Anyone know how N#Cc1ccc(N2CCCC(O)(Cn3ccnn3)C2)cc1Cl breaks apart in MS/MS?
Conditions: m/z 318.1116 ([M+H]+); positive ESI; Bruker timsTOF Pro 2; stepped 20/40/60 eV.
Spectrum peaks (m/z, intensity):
70.040 / 21 "C2H4N3+"; 135.995 / 11 "C7H3ClN+"; 143.061 / 9 "C9H7N2+"; 163.006 / 18 "C8H4ClN2+"; 165.022 / 36 "C8H6ClN2+"; 168.069 / 11 "C11H8N2+"; 179.037 / 53 "C9H8ClN2+"; 189.022 / 7 "C10H6ClN2+"; 195.092 / 6 "C13H11N2+"; 196.099 / 7; 203.037 / 16 "C11H8ClN2+"; 215.037 / 10 "C12H8ClN2+"; 231.069 / 95 "C13H12ClN2+"; 249.079 / 100 "C13H14ClN2O+"; 318.112 / 45 "C15H17ClN5O+"
Ion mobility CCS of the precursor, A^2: 179.4
